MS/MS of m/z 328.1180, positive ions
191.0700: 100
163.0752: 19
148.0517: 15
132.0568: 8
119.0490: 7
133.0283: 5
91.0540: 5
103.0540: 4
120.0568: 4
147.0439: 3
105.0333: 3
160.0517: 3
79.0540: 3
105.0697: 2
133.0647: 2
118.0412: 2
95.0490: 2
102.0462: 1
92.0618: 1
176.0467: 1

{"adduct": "[M+H]+", "neutral_mass": "327.1107", "formula": "C18H17NO5", "fragments": "191.0700 C11H11O3+; 163.0752 C10H11O2+; 148.0517 C9H8O2+; 132.0568 C9H8O+; 119.0490 C8H7O+", "rdbe": "11", "class": "Cinnamic acids and derivatives / Cinnamic acid amides", "smiles": "COc1ccc(C=CC(=O)Nc2ccccc2C(=O)O)cc1OC", "name": "tranilast", "instrument": "Orbitrap ID-X", "collision_energy": "merged NCE 15/20/60"}
